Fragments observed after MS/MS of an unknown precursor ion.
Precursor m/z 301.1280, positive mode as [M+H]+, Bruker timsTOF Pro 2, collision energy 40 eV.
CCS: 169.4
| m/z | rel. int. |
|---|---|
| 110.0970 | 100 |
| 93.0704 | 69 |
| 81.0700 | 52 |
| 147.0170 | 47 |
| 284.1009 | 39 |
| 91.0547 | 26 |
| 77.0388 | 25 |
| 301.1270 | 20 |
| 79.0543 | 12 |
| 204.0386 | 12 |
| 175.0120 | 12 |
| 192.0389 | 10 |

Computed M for [M+H]+: 301.1280 - 1.0073 = 300.1207
Of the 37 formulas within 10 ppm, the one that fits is C13H15F3N4O (+3.1 ppm, RDBE 7).
Going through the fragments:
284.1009 C13H13F3N3O+, loss of ammonia (H3N)
204.0386 C7H5F3N3O+, loss of C6H11N
147.0170 C5H2F3N2+, loss of C8H14N2O
110.0970 C7H12N+, loss of C6H4F3N3O
93.0704 C7H9+, loss of C6H7F3N4O
91.0547 C7H7+, loss of C6H9F3N4O
81.0700 C6H9+, loss of C7H7F3N4O
79.0543 C6H7+, loss of C7H9F3N4O
77.0388 C6H5+, loss of C7H11F3N4O
Spectrum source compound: O=C(NC12CCCC1CNC2)c1cc(C(F)(F)F)ncn1, C13H15F3N4O.
